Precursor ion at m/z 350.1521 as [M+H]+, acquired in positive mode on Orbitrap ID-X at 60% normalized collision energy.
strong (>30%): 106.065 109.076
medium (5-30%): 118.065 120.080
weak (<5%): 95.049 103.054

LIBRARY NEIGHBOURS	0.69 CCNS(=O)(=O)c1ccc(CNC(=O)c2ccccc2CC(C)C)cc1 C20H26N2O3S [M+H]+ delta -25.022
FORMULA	C17H23N3O3S
FRAGMENTS	120.080 C8H10N+; 118.065 C8H8N+; 109.076 C6H9N2+; 106.065 C7H8N+
SMILES	Cn1cc(S(=O)(=O)N(CCO)c2ccccc2)c(C2CCCC2)n1
